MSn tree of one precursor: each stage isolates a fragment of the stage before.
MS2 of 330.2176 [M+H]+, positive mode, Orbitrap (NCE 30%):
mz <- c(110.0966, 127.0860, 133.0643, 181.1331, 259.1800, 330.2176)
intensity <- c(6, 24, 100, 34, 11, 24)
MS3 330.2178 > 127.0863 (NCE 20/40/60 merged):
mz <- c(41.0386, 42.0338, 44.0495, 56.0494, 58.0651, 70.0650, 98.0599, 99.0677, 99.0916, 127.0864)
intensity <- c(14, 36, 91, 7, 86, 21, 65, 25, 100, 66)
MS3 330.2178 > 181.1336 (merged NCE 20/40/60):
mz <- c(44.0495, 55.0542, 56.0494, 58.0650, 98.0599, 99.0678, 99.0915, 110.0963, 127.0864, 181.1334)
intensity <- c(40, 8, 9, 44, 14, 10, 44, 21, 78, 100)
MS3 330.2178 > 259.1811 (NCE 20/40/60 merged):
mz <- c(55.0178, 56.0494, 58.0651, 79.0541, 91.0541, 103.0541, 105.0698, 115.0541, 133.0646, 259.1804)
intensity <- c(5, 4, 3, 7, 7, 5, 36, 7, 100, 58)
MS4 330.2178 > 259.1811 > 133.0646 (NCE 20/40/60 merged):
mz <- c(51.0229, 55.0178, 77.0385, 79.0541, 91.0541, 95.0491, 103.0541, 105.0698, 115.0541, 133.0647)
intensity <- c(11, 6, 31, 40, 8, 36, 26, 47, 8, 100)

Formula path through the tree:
C19H28N3O2+ -(C13H17NO)-> C6H11N2O+
C19H28N3O2+ -(C9H11NO)-> C10H17N2O+
C19H28N3O2+ -(C3H5NO)-> C16H23N2O+ -(C7H14N2)-> C9H9O+
1. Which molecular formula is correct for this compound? C19H27N3O2
2. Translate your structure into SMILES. CCc1ccccc1C(=O)NC1CCN(C2CCN(C)C2=O)CC1
